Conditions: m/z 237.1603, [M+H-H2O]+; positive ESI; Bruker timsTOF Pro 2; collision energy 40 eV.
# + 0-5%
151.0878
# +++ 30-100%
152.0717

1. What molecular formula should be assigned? C13H22N2O3
2. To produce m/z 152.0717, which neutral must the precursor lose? C5H11N
3. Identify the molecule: 5-tert-butyl-N-(3-hydroxy-2,2-dimethylpropyl)-1,2-oxazole-3-carboxamide
4. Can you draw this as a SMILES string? CC(C)(C)c1cc(C(=O)NCC(C)(C)CO)no1
